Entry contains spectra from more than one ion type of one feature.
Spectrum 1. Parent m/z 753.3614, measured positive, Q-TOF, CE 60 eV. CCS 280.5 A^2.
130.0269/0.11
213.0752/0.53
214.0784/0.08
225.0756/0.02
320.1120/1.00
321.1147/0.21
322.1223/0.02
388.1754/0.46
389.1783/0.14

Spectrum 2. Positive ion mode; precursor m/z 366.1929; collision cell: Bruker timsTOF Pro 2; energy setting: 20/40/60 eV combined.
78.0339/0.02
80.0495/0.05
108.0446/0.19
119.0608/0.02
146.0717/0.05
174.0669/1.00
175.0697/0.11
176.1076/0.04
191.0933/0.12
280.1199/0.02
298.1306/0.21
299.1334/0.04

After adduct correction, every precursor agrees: 365.1861 from 753.3614 as [2M+Na]+; 365.1856 from 366.1929 as [M+H]+.
1. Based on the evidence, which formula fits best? C20H23N5O2
2. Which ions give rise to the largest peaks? from the [2M+Na]+ precursor, 388.1754 C20H23N5NaO2+, 320.1120 C15H15N5NaO2+, 213.0752 C9H10N4NaO+, 130.0269 C6H5NNaO+
3. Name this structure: N-{[2-(cyclopentyloxy)pyridin-3-yl]methyl}-5,7-dimethylpyrazolo[1,5-a]pyrimidine-3-carboxamide
4. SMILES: Cc1cc(C)n2ncc(C(=O)NCc3cccnc3OC3CCCC3)c2n1
